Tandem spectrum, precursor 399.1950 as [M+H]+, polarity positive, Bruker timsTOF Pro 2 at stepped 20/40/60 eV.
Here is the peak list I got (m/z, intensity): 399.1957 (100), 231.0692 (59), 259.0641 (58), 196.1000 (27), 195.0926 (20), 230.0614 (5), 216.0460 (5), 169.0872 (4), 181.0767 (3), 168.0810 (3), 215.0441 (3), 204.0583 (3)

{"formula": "C22H27ClN4O", "groups": "amide, tertiary amine, benzene ring, pyrrolidine, pyrazole, aryl chloride", "smiles": "c1nn(-c2ccc(C)c(Cl)c2)c(C2CC2)c1C(=O)NCC1CCN(C2CC2)C1"}
